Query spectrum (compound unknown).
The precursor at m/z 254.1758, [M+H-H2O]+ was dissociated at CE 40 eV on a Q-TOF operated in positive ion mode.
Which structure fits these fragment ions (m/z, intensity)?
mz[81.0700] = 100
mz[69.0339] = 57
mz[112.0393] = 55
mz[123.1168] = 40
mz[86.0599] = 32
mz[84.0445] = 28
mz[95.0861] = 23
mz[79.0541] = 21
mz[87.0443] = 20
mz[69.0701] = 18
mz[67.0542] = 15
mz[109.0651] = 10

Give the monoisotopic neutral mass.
271.1784
Deduce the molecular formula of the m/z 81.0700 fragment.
C6H9+
Molecular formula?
C14H25NO4
In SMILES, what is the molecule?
CCC(C)C(NC(=O)COC1CCCCC1)C(=O)O
